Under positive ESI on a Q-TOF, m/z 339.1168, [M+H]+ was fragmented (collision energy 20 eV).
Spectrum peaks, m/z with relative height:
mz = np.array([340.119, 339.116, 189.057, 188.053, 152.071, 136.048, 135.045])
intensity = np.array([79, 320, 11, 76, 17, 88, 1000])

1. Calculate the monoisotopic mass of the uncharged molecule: 338.1089
2. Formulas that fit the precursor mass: C19H18N2O2S (+1.8 ppm), C10H22Cl2F2N4O2 (+2.2 ppm), C11H19F5N2O2S (+2.3 ppm), C11H14F4N6O2 (-5.7 ppm), C14H18F4N2OS (+5.7 ppm); 79 CHNOPSFCl formulas within 10 ppm
3. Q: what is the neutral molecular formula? C19H18N2O2S
4. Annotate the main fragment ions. 188.053 C11H10NS+; 135.045 C8H7O2+
5. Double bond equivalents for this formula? 12
6. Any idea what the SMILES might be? c12ccccc1sc(C1CCCN1C(=O)c1ccccc1OC)n2
